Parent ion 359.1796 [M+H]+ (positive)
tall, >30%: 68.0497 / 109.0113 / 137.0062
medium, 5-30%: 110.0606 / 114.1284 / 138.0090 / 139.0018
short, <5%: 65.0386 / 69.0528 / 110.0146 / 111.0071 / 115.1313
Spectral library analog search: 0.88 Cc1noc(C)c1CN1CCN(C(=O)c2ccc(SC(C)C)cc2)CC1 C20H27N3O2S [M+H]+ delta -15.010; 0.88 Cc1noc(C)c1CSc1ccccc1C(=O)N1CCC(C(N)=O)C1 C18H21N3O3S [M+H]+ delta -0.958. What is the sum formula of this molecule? C20H26N2O2S. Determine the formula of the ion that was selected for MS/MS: C20H27N2O2S+. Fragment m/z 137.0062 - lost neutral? C13H22N2O. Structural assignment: Cc1noc(C)c1CSc1ccccc1C(=O)N1CCCCCCC1. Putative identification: 1-(2-{[(3,5-dimethyl-1,2-oxazol-4-yl)methyl]sulfanyl}benzoyl)azocane. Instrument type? Bruker timsTOF Pro 2. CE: 60 eV. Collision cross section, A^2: 178.1.
